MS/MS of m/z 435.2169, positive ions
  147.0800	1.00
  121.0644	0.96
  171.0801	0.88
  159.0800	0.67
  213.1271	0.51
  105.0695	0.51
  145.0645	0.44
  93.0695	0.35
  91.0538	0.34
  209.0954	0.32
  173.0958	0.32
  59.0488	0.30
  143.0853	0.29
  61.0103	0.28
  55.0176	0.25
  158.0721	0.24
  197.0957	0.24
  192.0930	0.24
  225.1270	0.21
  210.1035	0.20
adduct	[M+H]+
candidate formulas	C22H33F3O3S (-1.4 ppm), C24H31FO6 (-1.9 ppm), C15H34N2O12 (-3.6 ppm), C19H34F4O4S (-4.1 ppm); 74 CHNOPSFCl formulas within 5 ppm
formula	C24H31FO6
fragments	213.1271 C15H17O+, 171.0801 C12H11O+, 159.0800 C11H11O+, 147.0800 C10H11O+, 121.0644 C8H9O+
groups	ketone; alcohol; steroid-type tetracycle
smiles	CC1(C)OC2CC3C4CCC5=CC(=O)C=CC5(C)C4(F)C(O)CC3(C)C2(C(=O)CO)O1
name	Triamcinolone acetonide
instrument	Orbitrap ID-X
collision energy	NCE 60%
